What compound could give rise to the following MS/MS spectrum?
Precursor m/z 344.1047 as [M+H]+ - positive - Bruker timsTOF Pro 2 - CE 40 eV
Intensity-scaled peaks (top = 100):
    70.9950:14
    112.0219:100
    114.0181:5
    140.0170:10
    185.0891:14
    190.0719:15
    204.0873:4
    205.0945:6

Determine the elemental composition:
C15H16F3N3OS
Predicted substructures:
amide, aniline nitrogen, benzene ring, thiazole, trifluoromethyl
What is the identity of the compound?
N-[4-(dimethylamino)-2-(trifluoromethyl)phenyl]-2-(2-methyl-1,3-thiazol-4-yl)acetamide
SMILES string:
Cc1nc(CC(=O)Nc2ccc(N(C)C)cc2C(F)(F)F)cs1
